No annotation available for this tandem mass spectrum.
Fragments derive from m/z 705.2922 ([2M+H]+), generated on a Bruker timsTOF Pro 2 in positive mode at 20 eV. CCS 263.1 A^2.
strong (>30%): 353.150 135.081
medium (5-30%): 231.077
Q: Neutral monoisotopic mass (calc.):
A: 352.1423
Q: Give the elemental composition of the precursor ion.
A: C40H41N4O8+
Q: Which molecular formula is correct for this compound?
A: C20H20N2O4
Q: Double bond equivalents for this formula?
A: 12
Q: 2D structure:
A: c1cc(CN(C)C(=O)c2ccc3c(c2)C(=O)N(C)C3=O)ccc1OCC
